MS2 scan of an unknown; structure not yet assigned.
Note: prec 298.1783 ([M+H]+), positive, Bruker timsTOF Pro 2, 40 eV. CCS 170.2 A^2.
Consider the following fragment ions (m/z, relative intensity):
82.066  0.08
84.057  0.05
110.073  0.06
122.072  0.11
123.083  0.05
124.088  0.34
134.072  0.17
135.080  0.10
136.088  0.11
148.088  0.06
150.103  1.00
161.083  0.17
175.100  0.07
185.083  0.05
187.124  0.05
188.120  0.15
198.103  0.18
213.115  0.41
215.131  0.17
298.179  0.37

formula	C15H19N7
smiles	Cc1nnc(N2CCC(c3nncn3C)CC2)c(C#N)c1C
